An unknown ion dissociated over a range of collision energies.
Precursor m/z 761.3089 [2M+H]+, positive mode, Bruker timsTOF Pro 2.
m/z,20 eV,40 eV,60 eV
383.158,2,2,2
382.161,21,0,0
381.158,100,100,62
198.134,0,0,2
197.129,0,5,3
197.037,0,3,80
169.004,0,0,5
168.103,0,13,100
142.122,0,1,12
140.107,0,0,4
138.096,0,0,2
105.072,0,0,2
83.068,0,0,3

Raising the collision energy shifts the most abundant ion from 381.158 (C19H26ClN2O4+) to 168.103 (C9H14NO2+).
Fragments: 381.158 C19H26ClN2O4+; 197.037 C10H10ClO2+; 168.103 C9H14NO2+; 142.122 C8H16NO+
Formula: C19H25ClN2O4
Smiles: O=C(NCc1cc(Cl)c2c(c1)OCCCO2)N1CCC2(CCOCC2)C1
